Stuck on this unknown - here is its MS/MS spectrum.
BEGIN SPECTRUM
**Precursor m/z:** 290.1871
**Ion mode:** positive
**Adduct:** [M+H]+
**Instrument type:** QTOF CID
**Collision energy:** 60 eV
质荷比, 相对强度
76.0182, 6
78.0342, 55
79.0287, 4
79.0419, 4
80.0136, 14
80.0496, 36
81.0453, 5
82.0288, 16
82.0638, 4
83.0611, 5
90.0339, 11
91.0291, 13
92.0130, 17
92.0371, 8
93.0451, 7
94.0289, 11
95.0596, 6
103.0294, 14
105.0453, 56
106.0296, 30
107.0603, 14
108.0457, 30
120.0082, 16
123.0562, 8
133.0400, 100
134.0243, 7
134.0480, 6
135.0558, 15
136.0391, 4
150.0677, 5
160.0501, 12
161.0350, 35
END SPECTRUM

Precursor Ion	C16H24N3O2+
Formula	C16H23N3O2
Rdbe	7
Smiles	CCC(CC)CN(CC)C(=O)c1cnc2onc(C)c2c1
